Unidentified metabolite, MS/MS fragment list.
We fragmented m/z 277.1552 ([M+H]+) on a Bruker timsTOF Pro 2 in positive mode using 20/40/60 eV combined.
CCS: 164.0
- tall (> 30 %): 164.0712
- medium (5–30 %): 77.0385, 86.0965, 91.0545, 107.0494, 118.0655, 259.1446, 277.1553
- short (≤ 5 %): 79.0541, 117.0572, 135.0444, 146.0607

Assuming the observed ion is [M+H]+, M is 277.1552 - 1.0073 = 276.1479 Da.
Mass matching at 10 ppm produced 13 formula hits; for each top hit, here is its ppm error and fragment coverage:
C8H20N8OS -0.6 ppm, 92%
C15H20N2O3 +1.9 ppm, 99%
C10H21ClN6O +5.0 ppm, 80%
C9H21N6O2P +5.7 ppm, 41%
C8H17FN8O2 +7.5 ppm, 80%
Formula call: C15H20N2O3 | +1.9 ppm | RDBE 7
Fragment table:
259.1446 C15H19N2O2+, loss of water (H2O)
164.0712 C9H10NO2+, loss of C6H11NO
107.0494 C7H7O+, loss of C8H14N2O2
91.0545 C7H7+, loss of C8H14N2O3
86.0965 C5H12N+, loss of C10H9NO3
Cleaved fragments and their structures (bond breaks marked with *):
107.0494 *c1cccc(OC)c1
Name: 3-acetamido-N-[1-(3-methoxyphenyl)cyclopropyl]propanamide; Formula: C15H20N2O3; SMILES: C(CC(=O)NC1(c2cccc(OC)c2)CC1)NC(C)=O
